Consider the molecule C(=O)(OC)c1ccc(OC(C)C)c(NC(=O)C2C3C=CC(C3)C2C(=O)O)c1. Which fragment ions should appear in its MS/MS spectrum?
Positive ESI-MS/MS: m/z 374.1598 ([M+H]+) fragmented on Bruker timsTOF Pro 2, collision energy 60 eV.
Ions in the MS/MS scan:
strong (>30%): 136.040 [C7H6NO2+] 202.049 [C11H8NO3+]
medium (5-30%): 99.008 [C4H3O3+] 168.065 [C8H10NO3+] 216.027 116.049 [C8H6N+] 158.063 108.041 91.053 [C7H7+] 80.047 135.031 150.056 [C8H8NO2+] 106.026 161.043 110.062 [C6H8NO+] 142.028 [C9H4NO+] 68.050 172.042 91.019 [C6H3O+]
CCS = 191.7
